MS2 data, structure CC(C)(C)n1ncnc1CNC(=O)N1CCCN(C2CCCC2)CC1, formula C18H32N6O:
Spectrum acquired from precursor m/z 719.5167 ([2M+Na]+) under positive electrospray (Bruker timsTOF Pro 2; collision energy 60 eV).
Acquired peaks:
> ion 315.191: 6 = C14H24N6NaO+
> ion 204.086: 5 = C7H11N5NaO+
> ion 203.090: 70 = C8H12N4NaO+
> ion 191.152: 100 = C10H20N2Na+
> ion 147.026: 7 = C4H4N4NaO+
CCS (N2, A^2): 275.4
